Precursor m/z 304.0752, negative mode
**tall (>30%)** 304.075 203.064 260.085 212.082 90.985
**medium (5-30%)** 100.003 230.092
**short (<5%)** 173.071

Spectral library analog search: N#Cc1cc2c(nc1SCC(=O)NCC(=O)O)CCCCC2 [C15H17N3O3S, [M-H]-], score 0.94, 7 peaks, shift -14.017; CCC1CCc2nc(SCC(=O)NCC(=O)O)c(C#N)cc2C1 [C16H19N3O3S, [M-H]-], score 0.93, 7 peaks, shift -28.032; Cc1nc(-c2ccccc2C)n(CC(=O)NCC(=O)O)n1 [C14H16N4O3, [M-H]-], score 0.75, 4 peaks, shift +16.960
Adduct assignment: [M-H]-
What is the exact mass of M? 305.0834
Possible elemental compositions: C9H16ClN7OS (-0.3 ppm), C10H19F3NO2PS (-0.5 ppm), C8H18Cl2FN5O2 (+1.0 ppm), C14H15N3O3S (-3.1 ppm), C9H18F2NO6P (-4.9 ppm); 26 CHNOPSFCl formulas within 5 ppm
MolecularFormula: C14H15N3O3S
Annotated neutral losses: CO2 (carbon dioxide) to 260.085
Functional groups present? carboxylic acid, amide, pyridine, thiophene
Write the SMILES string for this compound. Nc1c(C(=O)NCC(=O)O)sc2nc3c(cc12)CCCC3
Which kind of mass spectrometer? Orbitrap ID-X
Which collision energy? NCE 20%
